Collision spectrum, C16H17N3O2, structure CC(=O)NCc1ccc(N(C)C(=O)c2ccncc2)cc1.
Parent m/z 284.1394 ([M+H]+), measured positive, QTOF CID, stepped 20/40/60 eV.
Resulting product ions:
78.034 24
106.029 13
119.061 100
213.103 5
225.103 46
284.140 12
